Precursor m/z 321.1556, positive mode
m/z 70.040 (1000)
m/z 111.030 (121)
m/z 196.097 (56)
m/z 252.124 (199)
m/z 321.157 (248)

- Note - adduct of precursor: [M+H]+
- Neutral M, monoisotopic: 320.1485
- Formula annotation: C15H20N4O4
- Peak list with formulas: 252.124 C13H18NO4+, 111.030 C3H3N4O+, 70.040 C2H4N3+
- Annotation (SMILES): CCOc1cc(C(=O)Nn2cnnc2)cc(OCC)c1OCC
- Which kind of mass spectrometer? Orbitrap ID-X
- Which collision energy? NCE 20
